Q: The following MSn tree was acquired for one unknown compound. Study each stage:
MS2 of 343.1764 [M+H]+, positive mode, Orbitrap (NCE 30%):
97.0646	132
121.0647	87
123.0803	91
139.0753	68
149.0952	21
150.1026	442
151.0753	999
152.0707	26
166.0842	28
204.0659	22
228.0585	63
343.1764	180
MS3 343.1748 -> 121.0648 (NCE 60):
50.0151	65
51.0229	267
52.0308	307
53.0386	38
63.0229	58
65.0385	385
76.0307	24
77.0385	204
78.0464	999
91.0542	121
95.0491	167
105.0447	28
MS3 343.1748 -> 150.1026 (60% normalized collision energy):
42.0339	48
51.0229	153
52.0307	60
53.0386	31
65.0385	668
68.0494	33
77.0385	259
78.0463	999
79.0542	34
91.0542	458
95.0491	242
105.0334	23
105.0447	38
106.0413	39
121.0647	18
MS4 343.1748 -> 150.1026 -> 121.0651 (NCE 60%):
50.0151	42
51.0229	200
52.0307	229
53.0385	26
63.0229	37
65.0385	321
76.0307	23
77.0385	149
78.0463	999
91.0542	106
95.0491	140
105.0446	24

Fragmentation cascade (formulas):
C18H23N4O3+ -(C10H14N4O2)-> C8H9O+
C18H23N4O3+ -(C10H11NO3)-> C8H12N3+
Based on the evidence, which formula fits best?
C18H22N4O3
Enter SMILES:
COc1ccc(OC)c(CNC(=O)c2ccnc(N3CCCC3)n2)c1
